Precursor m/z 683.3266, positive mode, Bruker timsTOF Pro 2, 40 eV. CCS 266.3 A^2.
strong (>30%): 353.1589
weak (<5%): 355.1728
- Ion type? [2M+Na]+
- Empirical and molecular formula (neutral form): C17H22N4O3
- Label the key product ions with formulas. 353.1589 C17H22N4NaO3+
